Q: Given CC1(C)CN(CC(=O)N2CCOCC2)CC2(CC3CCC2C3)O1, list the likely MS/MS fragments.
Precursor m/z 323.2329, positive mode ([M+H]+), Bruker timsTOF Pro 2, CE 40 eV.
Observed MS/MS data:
{"peaks": {"79.054": [33, "C6H7+"],"84.081": [100, "C5H10N+"],"88.076": [27, "C4H10NO+"],"91.055": [3, "C7H7+"],"107.086": [19, "C8H11+"],"108.081": [22, "C7H10N+"],"136.113": [45, "C9H14N+"],"145.098": [11, "C6H13N2O2+"],"148.112": [3, "C10H14N+"],"162.128": [10, "C11H16N+"],"177.151": [4, "C12H19N+"],"178.159": [4, "C12H20N+"],"180.139": [6, "C11H18NO+"],"190.160": [13, "C13H20N+"],"199.145": [51, "C10H19N2O2+"],"208.170": [34, "C13H22NO+"],"221.129": [4, "C12H17N2O2+"],"251.176": [19, "C14H23N2O2+"],"277.192": [6, "C16H25N2O2+"],"305.223": [8, "C18H29N2O2+"]}}
